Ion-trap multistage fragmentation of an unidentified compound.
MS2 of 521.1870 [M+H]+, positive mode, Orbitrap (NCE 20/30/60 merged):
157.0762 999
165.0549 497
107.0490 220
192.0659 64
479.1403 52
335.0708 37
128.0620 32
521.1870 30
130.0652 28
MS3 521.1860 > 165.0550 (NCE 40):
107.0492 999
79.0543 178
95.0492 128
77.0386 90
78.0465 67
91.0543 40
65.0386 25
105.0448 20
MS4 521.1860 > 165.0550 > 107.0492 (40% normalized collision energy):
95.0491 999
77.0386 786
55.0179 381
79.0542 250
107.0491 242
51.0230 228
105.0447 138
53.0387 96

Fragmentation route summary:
C27H29N4O5S+ -(C18H20N4O2S)-> C9H9O3+ -(C2H2O2)-> C7H7O+
Formula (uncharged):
C27H28N4O5S
SMILES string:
CC(C)OC(=O)COc1cccc(CN(Cc2ccc(-n3cccn3)cc2)S(=O)(=O)c2cccnc2)c1
Title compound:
Taprenepag isopropyl
